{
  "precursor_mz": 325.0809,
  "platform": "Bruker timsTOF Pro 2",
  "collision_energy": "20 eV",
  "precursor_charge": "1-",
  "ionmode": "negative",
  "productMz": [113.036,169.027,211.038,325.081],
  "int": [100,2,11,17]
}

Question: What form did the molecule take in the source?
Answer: [M-H]-
Question: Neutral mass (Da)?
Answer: 326.0878
Question: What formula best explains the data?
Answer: C15H13F3N2O3
Question: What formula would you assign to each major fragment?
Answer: 211.038 C11H6F3O-
Question: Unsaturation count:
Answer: 9
Question: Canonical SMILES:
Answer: CNC(=O)CNC(=O)c1ccc(-c2cccc(C(F)(F)F)c2)o1
